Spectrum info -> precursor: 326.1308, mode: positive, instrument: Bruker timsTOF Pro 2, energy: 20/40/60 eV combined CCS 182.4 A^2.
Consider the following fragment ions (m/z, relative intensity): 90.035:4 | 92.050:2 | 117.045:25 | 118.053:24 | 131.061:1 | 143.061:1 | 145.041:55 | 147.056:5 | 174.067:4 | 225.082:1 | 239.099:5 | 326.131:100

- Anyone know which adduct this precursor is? [M+H]+
- Which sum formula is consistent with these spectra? C18H16FN3O2
- Identify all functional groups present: amide; benzene ring; morpholine; imidazole; aryl fluoride
- Structure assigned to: 5-[2-(4-fluorophenyl)morpholine-4-carbonyl]-1H-1,3-benzodiazole
- Output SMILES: O=C(c1ccc2[nH]cnc2c1)N1CCOC(c2ccc(F)cc2)C1
